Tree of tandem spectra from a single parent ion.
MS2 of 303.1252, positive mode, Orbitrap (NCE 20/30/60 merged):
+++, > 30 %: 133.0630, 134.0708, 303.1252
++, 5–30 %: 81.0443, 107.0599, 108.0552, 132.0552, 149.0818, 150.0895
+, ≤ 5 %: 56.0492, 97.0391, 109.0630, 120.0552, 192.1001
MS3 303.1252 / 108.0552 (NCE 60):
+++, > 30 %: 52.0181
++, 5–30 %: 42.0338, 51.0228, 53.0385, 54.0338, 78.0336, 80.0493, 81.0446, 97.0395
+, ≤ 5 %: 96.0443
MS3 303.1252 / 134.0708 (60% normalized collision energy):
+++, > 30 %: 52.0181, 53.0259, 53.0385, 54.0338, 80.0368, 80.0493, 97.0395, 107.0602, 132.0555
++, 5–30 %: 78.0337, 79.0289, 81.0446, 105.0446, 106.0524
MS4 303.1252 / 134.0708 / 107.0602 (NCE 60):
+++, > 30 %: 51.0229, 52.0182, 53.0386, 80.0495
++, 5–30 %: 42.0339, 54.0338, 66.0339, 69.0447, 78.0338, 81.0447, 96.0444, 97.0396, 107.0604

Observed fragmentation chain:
C15H16FN4O2+, minus C10H10FNO2 gives C5H6N3+
C15H16FN4O2+, minus C8H8FNO2 gives C7H8N3+, minus CHN gives C6H7N2+
1. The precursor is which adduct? [M+H]+
2. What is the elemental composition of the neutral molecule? C15H15FN4O2
3. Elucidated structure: O=C(COc1ccc(F)cc1)NC1CN(c2cnccn2)C1
4. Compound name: 2-(4-fluorophenoxy)-N-[1-(pyrazin-2-yl)azetidin-3-yl]acetamide
